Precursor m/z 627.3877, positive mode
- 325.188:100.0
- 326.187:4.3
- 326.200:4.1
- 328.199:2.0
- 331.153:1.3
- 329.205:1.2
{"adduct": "[2M+Na]+", "neutral_mass": "302.1994", "formula": "C18H26N2O2", "precursor_ion": "C36H52N4NaO4+", "instrument": "Bruker timsTOF Pro 2", "collision_energy": "20 eV"}
